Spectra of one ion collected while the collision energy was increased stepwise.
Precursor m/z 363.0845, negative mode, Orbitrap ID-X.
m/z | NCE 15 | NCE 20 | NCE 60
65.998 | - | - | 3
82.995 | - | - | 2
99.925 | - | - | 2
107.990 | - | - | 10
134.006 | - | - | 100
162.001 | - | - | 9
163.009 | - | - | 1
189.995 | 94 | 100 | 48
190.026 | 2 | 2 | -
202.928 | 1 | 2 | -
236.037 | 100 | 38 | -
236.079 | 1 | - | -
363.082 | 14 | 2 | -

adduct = [M-H]-
formula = C17H20N2O3S2
smiles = CCOC(=O)c1c(-c2ccco2)csc1NC(=S)NC1CCCC1
